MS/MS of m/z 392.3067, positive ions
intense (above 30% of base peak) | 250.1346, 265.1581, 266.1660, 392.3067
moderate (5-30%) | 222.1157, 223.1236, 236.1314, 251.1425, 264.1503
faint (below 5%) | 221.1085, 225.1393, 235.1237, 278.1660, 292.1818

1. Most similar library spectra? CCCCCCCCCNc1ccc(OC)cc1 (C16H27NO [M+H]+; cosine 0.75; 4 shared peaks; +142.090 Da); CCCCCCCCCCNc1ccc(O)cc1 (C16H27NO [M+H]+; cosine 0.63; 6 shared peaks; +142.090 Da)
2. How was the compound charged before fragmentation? [M]+
3. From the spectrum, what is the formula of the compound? C26H38N3+
4. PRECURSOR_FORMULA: C26H38N3+
5. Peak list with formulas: 266.1660 C17H20N3+; 265.1581 C17H19N3+; 264.1503 C17H18N3+; 251.1425 C16H17N3+; 250.1346 C16H16N3+; 236.1314 C16H16N2+; 223.1236 C15H15N2+; 222.1157 C15H14N2+
6. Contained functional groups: aniline nitrogen; benzene ring; pyridine; long alkyl chain
7. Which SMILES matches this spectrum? CCCCCCCCC[n+]1c2cc(N(C)C)ccc2cc2ccc(N(C)C)cc21
8. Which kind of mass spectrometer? Orbitrap ID-X
9. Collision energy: stepped or merged NCE 20/60
